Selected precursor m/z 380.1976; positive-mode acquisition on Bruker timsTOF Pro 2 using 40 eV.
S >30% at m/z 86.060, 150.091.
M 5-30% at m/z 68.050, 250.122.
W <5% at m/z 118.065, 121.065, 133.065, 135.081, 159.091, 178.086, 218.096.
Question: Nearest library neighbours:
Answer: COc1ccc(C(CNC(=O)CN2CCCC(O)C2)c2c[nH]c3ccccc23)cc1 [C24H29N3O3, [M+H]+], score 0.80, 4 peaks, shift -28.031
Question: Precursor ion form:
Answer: [M+H]+
Question: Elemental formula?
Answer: C22H25N3O3
Question: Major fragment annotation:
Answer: 250.122 C17H16NO+, 150.091 C9H12NO+, 133.065 C9H9O+, 86.060 C4H8NO+, 68.050 C4H6N+
Question: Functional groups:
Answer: amide, alcohol, methoxy, secondary amine, benzene ring, indole, pyrrolidine
Question: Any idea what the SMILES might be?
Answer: COc1ccc(C(CNC(=O)C2CC(O)CN2)c2c[nH]c3ccccc23)cc1
